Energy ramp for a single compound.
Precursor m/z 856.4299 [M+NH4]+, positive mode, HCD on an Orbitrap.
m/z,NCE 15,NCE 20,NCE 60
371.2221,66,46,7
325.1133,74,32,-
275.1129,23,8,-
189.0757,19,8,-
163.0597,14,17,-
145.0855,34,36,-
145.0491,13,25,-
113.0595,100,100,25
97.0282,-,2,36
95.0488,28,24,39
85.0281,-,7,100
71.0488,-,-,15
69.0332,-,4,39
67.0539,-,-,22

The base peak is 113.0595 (C6H9O2+) when the collision energy is low and 85.0281 (C4H5O2+) when it is high.
{"fragments": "371.2221 C23H31O4+; 325.1133 C12H21O10+; 275.1129 C12H19O7+; 189.0757 C8H13O5+; 163.0597 C6H11O5+; 145.0855 C7H13O3+; 145.0491 C6H9O4+; 113.0595 C6H9O2+", "formula": "C42H62O17", "np_class": "Terpenoids; Steroids; Cardenolides", "smiles": "O(C)C1CC(OC2CCC3(C)C(CCC45OC46CC=C(C4=CC(=O)OC4)C6(C)CCC35)C2)OC(C)C1OC1OC(COC2OC(CO)C(O)C(O)C2O)C(O)C(O)C1O", "name": "Dehydroadynerigenin beta-neritrioside", "reported_from": "Nerium oleander"}
